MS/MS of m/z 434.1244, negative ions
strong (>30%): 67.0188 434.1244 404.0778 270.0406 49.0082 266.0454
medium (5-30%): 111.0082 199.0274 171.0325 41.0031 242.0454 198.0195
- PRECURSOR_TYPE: [M-H]-
- Composition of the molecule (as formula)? C24H21NO7
- Determine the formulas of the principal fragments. 404.0778 C22H14NO7-, 67.0188 C4H3O-, 49.0082 C4H-
- SMILES: COc1cc(-c2c(NC(=O)c3ccco3)oc3c(C)cccc3c2=O)cc(OC)c1OC
- Instrument: Orbitrap ID-X, MSn scans merged into one pseudo-MS2
- Collision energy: merged NCE 20/40/45/60
